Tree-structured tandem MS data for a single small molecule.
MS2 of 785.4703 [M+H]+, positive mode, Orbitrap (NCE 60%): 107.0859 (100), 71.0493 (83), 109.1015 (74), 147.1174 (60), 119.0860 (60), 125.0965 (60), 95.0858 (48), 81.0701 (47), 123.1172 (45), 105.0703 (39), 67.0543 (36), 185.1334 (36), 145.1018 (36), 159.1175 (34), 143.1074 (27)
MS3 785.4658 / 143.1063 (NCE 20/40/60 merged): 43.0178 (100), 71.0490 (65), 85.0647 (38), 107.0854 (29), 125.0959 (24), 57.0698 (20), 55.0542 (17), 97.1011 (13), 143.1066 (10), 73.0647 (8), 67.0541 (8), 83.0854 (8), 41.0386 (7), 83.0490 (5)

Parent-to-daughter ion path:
C41H69O14+, minus C33H54O12 gives C8H15O2+
Suggest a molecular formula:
C41H68O14
Identify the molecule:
Isoastragaloside IV
Suggested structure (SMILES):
CC(C)(OC1OC(CO)C(O)C(O)C1O)C1CCC(C)(C2C(O)CC3(C)C4CC(O)C5C(C)(C)C(OC6OCC(O)C(O)C6O)CCC56CC46CCC23C)O1
